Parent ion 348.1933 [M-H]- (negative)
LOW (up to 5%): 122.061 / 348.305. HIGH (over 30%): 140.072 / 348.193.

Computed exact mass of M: 349.2002
Candidate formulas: C18H27N3O4 (+1.2 ppm), C9H26F3N9S (+6.2 ppm), C17H30F2NO2P (+6.7 ppm); 28 CHNOPSFCl formulas within 10 ppm
Provide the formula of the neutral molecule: C18H27N3O4
Ion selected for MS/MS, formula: C18H26N3O4-
Can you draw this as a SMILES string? C1CCN(C(=O)N2CCC(C(=O)N3C4CCC3C(C(=O)O)C4)CC2)C1
MS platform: Bruker timsTOF Pro 2
CE: 20/40/60 eV combined
CCS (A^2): 193.6
